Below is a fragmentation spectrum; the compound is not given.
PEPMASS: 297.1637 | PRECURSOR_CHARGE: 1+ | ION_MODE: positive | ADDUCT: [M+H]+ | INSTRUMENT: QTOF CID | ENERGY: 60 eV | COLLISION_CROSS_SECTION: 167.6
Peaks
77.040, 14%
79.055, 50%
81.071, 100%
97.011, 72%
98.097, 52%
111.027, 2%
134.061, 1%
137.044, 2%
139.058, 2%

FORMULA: C15H24N2O2S
RDBE: 5
GROUPS: alcohol, urea, thiophene
SMILES: s1cccc1CC(C)CNC(=O)NC1CCCCC1O
NAME: 1-(2-hydroxycyclohexyl)-3-[2-methyl-3-(thiophen-2-yl)propyl]urea
